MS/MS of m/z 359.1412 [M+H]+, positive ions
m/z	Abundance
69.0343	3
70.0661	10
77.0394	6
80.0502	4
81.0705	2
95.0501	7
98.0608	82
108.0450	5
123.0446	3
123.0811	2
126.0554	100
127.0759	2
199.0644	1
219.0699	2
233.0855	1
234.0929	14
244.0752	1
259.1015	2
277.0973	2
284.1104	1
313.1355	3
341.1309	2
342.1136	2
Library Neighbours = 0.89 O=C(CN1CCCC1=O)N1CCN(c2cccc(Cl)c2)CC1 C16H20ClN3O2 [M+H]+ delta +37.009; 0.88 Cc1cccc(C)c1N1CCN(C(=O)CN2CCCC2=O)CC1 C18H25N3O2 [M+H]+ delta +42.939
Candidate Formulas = C19H19FN2O4 (+2.9 ppm), C27H18O (-5.1 ppm), C17H19ClN6O (+8.5 ppm), C15H21F2N4O2P (-8.6 ppm), C10H27N6O2PS2 (-9.9 ppm); 93 CHNOPSFCl formulas within 10 ppm
Formula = C19H19FN2O4
Smiles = COc1ccccc1Oc1ccc(NC(=O)C2CCNC(=O)C2)cc1F
Instrument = Bruker timsTOF Pro 2
Collision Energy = 40 eV
Ccs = 185.8
